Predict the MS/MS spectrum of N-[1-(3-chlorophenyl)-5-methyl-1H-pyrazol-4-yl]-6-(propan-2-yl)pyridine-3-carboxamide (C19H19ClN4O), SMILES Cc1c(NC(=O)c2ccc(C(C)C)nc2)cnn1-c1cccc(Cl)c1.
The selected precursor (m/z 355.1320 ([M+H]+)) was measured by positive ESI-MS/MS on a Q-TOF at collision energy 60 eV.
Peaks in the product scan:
mass: [77.0396, 78.0348, 79.0551, 92.0506, 104.0503, 105.0579, 106.0658, 111.0003, 120.0814, 121.0893, 134.0607, 138.0110, 145.0768, 147.0927, 152.0268, 179.0378]
intensity: [24, 14, 31, 4, 7, 25, 100, 15, 20, 90, 26, 5, 24, 7, 14, 14]
CCS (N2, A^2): 192.1
